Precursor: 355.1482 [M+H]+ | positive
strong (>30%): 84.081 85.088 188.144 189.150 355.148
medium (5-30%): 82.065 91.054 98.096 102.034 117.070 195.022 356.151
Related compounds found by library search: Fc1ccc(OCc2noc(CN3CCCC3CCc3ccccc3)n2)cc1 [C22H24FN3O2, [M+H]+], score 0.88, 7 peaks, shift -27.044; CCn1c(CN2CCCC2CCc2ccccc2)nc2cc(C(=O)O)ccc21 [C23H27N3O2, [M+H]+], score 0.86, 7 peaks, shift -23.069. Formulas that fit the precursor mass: C20H22N2O2S (+2.0 ppm), C25H19FO (-3.0 ppm), C10H23FN8OS2 (-3.1 ppm), C12H21ClF2N6O2 (+7.5 ppm); 78 CHNOPSFCl formulas within 10 ppm. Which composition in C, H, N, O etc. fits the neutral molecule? C20H22N2O2S. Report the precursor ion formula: C20H23N2O2S+. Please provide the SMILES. N#Cc1ccccc1S(=O)(=O)N1CCC(CCc2ccccc2)CC1. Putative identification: 2-{[4-(2-phenylethyl)piperidin-1-yl]sulfonyl}benzonitrile. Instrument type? Bruker timsTOF Pro 2. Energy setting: stepped 20/40/60 eV. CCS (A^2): 184.5.
